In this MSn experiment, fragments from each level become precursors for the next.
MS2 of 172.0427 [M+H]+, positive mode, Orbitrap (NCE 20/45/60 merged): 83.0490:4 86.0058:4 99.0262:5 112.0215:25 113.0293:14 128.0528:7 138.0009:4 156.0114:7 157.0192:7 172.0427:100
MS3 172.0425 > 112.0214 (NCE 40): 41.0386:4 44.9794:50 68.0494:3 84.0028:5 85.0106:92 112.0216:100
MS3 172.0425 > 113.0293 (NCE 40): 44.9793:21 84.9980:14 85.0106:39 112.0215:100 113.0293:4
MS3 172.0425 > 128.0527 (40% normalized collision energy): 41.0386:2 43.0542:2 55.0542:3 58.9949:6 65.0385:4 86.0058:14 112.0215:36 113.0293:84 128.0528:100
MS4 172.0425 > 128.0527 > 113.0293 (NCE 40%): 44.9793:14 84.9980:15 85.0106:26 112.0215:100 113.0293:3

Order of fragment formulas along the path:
C7H10NO2S+ -(C2H4O2)-> C5H6NS+
C7H10NO2S+ -(C2H3O2)-> C5H7NS+
C7H10NO2S+ -(CO2)-> C6H10NS+ -(CH3)-> C5H7NS+
- What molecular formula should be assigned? C7H9NO2S
- Title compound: 4-Isopropylthiazole-5-carboxylic acid
- Candidate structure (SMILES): C(C)(C)c1ncsc1C(=O)O
